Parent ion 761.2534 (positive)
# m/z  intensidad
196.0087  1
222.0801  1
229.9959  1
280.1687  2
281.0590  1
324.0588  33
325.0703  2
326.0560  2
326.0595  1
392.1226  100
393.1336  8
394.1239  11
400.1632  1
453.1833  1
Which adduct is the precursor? [2M+Na]+
Which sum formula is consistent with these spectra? C17H21F2N3O2S
Which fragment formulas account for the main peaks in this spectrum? 324.0588 C12H13F2N3NaO2S+
Compute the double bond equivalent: 8
What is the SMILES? C1CC1C(C)N(Cc1ccccc1)S(=O)(=O)c1cnn(CC(F)F)c1
MS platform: Bruker timsTOF Pro 2
Collision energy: 60 eV
CCS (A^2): 261.9
